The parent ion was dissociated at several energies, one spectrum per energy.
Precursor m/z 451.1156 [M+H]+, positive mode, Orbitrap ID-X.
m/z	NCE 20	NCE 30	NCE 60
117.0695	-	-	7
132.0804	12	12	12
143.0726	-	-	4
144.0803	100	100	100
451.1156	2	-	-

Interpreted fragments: 144.0803 C10H10N+, 132.0804 C9H10N+. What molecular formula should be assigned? C21H23FN2O4S2. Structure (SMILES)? Cc1cc(S(=O)(=O)C2CS(=O)(=O)CC2NCCc2c[nH]c3ccccc23)ccc1F.
